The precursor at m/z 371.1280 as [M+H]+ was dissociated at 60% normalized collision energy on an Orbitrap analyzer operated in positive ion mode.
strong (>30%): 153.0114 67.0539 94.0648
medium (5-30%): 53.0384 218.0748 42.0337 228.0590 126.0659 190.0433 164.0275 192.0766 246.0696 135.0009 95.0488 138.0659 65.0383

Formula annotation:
C17H18N6O2S
Going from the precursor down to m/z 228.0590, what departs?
C5H9N3O2
Compound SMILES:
n1cnc2sccc2c1N1CCCC(C(=O)Nc2cc(OC)ncn2)C1
